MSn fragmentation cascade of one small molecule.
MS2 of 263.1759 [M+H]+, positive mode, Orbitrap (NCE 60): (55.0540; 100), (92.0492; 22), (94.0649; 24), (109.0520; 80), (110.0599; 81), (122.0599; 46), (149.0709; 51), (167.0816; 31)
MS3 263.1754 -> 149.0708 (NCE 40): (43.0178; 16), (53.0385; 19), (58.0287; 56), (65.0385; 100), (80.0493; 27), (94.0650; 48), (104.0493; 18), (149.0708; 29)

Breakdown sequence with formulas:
C15H23N2O2+ -(C7H14O)-> C8H9N2O+
Molecular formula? C15H22N2O2. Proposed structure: Cc1cc(C(=O)N(C)CC2CCCCC2)cc(=O)[nH]1.
